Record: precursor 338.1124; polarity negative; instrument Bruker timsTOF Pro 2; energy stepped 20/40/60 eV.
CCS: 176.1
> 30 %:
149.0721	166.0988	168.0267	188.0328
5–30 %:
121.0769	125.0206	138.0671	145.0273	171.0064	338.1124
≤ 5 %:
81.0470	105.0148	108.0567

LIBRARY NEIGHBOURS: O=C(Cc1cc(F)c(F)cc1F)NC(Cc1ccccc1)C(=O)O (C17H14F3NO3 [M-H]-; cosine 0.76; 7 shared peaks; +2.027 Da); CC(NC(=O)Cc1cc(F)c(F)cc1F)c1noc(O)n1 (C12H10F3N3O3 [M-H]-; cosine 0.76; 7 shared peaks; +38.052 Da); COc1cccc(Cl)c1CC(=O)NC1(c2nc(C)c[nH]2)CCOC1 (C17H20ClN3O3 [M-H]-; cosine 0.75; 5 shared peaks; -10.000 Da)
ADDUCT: [M-H]-
NEUTRAL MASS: 339.1195
CANDIDATE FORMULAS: C16H16F3N3O2 (+0.6 ppm), C11H14FN9O3 (-2.0 ppm), C16H22ClN3OS (+7.3 ppm); 64 CHNOPSFCl formulas within 10 ppm
FORMULA: C16H16F3N3O2
FRAGMENTS: 168.0267 C8H4F2NO-; 166.0988 C8H12N3O-; 149.0721 C8H9N2O-
SMILES: Cc1c[nH]c(C2(NC(=O)Cc3cc(F)c(F)cc3F)CCOC2)n1
NAME: N-[3-(4-methyl-1H-imidazol-2-yl)oxolan-3-yl]-2-(2,4,5-trifluorophenyl)acetamide
